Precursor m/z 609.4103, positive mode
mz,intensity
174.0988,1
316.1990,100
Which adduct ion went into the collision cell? [2M+Na]+. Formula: C16H27N3O2. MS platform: Bruker timsTOF Pro 2. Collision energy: 20/40/60 eV combined. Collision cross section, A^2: 248.1.
